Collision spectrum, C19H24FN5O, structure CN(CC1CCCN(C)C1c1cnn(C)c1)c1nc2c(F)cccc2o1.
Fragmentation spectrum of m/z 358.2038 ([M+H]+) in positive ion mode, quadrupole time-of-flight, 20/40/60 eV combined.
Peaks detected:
strong (>30%): 95.0615 135.0925 179.0624 [C9H8FN2O+] 192.1503 358.2047 [C19H25FN5O+]
medium (5-30%): 95.0298 108.0816 110.0972 [C7H12N+] 138.0359 [C7H5FNO+] 149.1081 151.0390 161.1079 317.1765 [C17H22FN4O+] 327.1618 [C18H20FN4O+]
weak (<5%): 94.0658 152.0491
